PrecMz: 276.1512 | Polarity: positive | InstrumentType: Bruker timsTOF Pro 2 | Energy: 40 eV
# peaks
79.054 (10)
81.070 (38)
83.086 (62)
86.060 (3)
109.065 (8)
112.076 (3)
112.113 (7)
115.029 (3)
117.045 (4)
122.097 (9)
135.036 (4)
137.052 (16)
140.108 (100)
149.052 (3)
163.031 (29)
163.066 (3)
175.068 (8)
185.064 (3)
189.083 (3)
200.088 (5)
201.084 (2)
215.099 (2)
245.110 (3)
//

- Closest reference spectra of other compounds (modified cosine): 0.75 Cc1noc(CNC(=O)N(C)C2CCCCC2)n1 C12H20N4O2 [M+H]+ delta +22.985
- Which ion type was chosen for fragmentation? [M+H]+
- Write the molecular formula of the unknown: C15H18FN3O
- Which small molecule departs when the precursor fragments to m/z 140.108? C7H5FN2
- Candidate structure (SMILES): CNC(=O)C1CCC(Nc2cccc(F)c2C#N)CC1
- Putative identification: 4-[(2-cyano-3-fluorophenyl)amino]-N-methylcyclohexane-1-carboxamide
